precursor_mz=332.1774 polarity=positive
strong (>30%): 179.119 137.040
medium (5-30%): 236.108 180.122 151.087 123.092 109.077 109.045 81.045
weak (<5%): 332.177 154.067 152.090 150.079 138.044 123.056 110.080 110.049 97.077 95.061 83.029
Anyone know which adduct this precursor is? [M+H]+
What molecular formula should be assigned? C18H22FN3O2
Compound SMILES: CCn1cc(C2OCCCC2NC(=O)c2cc(C)ccc2F)cn1
MS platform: Bruker timsTOF Pro 2
Energy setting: stepped 20/40/60 eV
CCS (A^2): 180.3
